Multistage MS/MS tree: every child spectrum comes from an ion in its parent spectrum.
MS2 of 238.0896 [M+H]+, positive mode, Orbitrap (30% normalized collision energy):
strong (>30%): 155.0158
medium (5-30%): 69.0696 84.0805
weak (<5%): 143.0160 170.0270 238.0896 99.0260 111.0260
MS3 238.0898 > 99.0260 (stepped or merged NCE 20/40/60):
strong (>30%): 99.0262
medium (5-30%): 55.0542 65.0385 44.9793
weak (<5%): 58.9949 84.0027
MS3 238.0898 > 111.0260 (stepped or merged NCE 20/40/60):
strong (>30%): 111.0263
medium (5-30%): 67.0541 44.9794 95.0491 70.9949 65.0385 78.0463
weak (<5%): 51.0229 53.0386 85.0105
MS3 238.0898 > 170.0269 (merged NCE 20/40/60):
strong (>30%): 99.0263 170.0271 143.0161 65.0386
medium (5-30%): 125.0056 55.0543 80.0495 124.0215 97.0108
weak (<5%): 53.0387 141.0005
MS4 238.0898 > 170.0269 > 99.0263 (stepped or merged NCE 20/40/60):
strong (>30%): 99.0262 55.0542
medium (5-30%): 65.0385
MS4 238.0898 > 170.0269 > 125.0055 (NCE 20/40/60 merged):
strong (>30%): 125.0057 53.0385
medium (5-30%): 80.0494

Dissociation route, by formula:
C12H16NO2S+ -(C7H9NO2)-> C5H7S+
C12H16NO2S+ -(C6H9NO2)-> C6H7S+
C12H16NO2S+ -(C5H8)-> C7H8NO2S+ -(C2HNO2)-> C5H7S+
C12H16NO2S+ -(C5H8)-> C7H8NO2S+ -(CH3NO)-> C6H5OS+
{"formula": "C12H15NO2S", "smiles": "OC(=O)c1cc2c(s1)CN(C1CCCC1)C2"}
